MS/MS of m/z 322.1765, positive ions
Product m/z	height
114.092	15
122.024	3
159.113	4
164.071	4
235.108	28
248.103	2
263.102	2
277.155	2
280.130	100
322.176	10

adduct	[M+H]+
candidate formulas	C16H23N3O4 (+1.1 ppm), C19H22F3N (-3.8 ppm), C9H20FN9O3 (+5.9 ppm), C13H27N3O4S (-9.4 ppm); 25 CHNOPSFCl formulas within 10 ppm
formula	C16H23N3O4
fragments	280.130 C13H18N3O4+, 235.108 C12H15N2O3+, 164.071 C9H10NO2+, 159.113 C7H15N2O2+, 114.092 C6H12NO+
smiles	COCC1(C(N)=O)CCCN1C(=O)c1ccc(OC(C)C)nc1
instrument	Bruker timsTOF Pro 2
collision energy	20 eV
ccs	181.0
